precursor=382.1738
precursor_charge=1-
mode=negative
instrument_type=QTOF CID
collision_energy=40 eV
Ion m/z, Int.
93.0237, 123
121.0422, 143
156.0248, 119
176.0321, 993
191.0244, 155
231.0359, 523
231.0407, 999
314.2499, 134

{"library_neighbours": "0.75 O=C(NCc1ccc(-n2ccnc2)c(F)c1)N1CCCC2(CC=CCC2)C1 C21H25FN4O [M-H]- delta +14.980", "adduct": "[M-H]-", "candidate_formulas": "C19H24F3N3O2 (-2.6 ppm), C14H30N3O7P (-2.8 ppm), C17H32ClFNO3P (+4.8 ppm), C16H34ClN3OS2 (-5.5 ppm), C18H27FN3O3P (+9.6 ppm); 66 CHNOPSFCl formulas within 10 ppm", "formula": "C19H24F3N3O2", "smiles": "N1(C(=O)NCc2ccnc(OCC(F)(F)F)c2)CCCC2(CC=CCC2)C1", "name": "N-{[2-(2,2,2-trifluoroethoxy)pyridin-4-yl]methyl}-2-azaspiro[5.5]undec-8-ene-2-carboxamide"}
